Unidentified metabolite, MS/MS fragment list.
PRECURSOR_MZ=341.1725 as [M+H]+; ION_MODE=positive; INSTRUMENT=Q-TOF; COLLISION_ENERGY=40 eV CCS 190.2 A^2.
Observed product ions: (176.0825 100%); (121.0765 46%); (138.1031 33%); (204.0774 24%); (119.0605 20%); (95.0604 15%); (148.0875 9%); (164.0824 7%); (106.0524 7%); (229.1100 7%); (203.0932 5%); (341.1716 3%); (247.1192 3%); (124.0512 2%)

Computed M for [M+H]+: 341.1725 - 1.0073 = 340.1652
Of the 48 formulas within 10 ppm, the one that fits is C17H20N6O2 (+1.3 ppm, RDBE 11).
Taking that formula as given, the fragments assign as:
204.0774 C10H10N3O2+, loss of C7H11N3
176.0825 C9H10N3O+, loss of C8H11N3O
164.0824 C8H10N3O+, loss of C9H11N3O
148.0875 C8H10N3+, loss of C9H11N3O2
138.1031 C7H12N3+, loss of C10H9N3O2
121.0765 C7H9N2+, loss of C10H12N4O2
119.0605 C7H7N2+, loss of C10H14N4O2
106.0524 C6H6N2+, loss of C11H15N4O2
95.0604 C5H7N2+, loss of C12H14N4O2
Q: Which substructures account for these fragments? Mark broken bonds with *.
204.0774 *C(=O)Cc1c(C)nc2cc(=O)[nH]n2c1C
176.0825 *Cc1c(C)nc2cc(=O)[nH]n2c1C
164.0824 *C(=O)NC1CC(c2ncc[nH]2)C1
138.1031 *NC1CC(c2ncc[nH]2)C1
Conclusion: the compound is Cc1nc2cc(=O)[nH]n2c(C)c1CC(=O)NC1CC(c2ncc[nH]2)C1, formula C17H20N6O2.
